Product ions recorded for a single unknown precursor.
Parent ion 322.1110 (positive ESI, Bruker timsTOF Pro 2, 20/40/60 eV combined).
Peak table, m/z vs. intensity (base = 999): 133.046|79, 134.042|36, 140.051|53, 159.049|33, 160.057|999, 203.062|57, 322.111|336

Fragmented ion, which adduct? [M+H]+
What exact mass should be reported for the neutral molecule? 321.1026
Proposed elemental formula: C17H12FN5O
What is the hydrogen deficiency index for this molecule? 14
Moieties: aniline nitrogen, benzene ring, pyridine, aryl fluoride
Elucidated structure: c1cnccc1-c1nnc(NCc2cc(F)cc3cccnc23)o1
